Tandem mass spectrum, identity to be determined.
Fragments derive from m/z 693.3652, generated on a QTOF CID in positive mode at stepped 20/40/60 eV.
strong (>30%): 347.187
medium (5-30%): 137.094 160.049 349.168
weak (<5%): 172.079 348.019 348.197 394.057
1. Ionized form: [2M+H]+
2. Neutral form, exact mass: 346.1794
3. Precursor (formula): C42H45N8O2+
4. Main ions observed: 347.187 C21H23N4O+
5. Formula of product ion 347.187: C21H23N4O+
6. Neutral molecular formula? C21H22N4O
7. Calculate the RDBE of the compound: 13
8. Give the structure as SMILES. Cn1cnc2c(C(=O)N3c4ccccc4C4(C)CCCCC34)ccnc21
9. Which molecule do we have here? (4aS,9aS)-4a-methyl-9-{3-methyl-3H-imidazo[4,5-b]pyridine-7-carbonyl}-2,3,4,4a,9,9a-hexahydro-1H-carbazole
